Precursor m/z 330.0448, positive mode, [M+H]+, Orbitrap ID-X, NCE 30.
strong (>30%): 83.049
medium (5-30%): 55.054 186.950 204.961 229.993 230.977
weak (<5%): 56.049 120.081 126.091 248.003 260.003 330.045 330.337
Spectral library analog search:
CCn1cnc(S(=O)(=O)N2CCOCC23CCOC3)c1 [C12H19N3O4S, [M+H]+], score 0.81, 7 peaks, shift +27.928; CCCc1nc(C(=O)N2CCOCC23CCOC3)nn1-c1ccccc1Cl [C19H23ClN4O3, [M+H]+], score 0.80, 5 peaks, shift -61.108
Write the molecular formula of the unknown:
C12H16BrN3O3
Annotation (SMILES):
Cn1cc(Br)c(C(=O)N2CCOC3(CCOC3)C2)n1
Name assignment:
9-(4-bromo-1-methyl-1H-pyrazole-3-carbonyl)-2,6-dioxa-9-azaspiro[4.5]decane
